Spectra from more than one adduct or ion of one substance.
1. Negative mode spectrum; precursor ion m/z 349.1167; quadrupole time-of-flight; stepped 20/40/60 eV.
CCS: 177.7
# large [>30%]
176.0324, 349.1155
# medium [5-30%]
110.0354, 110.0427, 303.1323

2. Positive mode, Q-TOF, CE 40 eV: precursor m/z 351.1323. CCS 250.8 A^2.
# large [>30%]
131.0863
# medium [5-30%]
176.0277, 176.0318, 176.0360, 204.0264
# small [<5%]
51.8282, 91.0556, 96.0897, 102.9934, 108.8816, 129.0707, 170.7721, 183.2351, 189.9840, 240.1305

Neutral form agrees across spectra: 350.1240 from 349.1167 as [M-H]-; 350.1250 from 351.1323 as [M+H]+.
- Suggest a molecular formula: C18H17F3N2O2
- Product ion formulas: from the [M-H]- precursor, 176.0324 C7H5F3NO-
- Canonical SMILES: O=C(Cn1cc(C(F)(F)F)ccc1=O)NC1CCCc2ccccc21
